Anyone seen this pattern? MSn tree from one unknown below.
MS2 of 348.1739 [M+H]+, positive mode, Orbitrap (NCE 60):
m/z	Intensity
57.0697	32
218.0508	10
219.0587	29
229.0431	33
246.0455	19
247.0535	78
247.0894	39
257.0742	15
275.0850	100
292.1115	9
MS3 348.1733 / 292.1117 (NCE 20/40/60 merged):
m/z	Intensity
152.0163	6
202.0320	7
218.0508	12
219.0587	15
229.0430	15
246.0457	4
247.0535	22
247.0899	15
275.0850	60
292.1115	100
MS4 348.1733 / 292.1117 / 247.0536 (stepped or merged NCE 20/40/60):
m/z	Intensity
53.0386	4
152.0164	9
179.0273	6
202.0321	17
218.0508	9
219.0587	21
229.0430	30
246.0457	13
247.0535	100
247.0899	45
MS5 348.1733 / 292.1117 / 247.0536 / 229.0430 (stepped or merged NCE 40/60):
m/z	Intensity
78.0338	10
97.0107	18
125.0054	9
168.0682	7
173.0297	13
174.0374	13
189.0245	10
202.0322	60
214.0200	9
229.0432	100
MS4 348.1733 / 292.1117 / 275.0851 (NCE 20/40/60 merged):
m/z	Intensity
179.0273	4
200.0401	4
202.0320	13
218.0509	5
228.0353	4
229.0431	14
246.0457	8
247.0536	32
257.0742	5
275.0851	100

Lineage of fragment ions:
C18H26N3O2S+, minus C4H8 gives C14H18N3O2S+, minus C2H7N gives C12H11N2O2S+, minus H2O gives C12H9N2OS+
C18H26N3O2S+, minus C4H8 gives C14H18N3O2S+, minus H3N gives C14H15N2O2S+
Formula: C18H25N3O2S
Smiles: CCOc1ccc2nc(N3CCC(C(=O)NC(C)(C)C)C3)sc2c1
